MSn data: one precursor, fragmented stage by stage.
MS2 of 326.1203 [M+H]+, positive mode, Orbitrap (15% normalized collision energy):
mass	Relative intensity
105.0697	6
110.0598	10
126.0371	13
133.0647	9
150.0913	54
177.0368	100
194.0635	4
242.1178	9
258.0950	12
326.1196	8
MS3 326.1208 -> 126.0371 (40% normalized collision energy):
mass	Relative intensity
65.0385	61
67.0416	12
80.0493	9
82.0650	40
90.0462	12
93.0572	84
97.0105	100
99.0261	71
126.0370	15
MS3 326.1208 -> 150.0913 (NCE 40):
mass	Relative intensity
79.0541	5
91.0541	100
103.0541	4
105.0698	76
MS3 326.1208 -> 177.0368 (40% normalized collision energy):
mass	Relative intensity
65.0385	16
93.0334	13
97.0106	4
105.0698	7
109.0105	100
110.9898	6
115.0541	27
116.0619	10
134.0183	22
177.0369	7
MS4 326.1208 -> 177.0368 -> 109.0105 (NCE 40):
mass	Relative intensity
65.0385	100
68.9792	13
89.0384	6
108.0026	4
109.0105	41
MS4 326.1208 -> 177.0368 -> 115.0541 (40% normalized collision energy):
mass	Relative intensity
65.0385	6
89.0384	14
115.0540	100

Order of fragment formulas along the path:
C19H20NO2S+ -(C13H12O2)-> C6H8NS+
C19H20NO2S+ -(C10H8OS)-> C9H12NO+
C19H20NO2S+ -(C9H11NO)-> C10H9OS+ -(C4H4O)-> C6H5S+
C19H20NO2S+ -(C9H11NO)-> C10H9OS+ -(CH2OS)-> C9H7+
1. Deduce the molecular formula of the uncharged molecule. C19H19NO2S
2. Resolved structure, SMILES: O=C(CCc1ccccc1)NCC(c1ccco1)c1cccs1
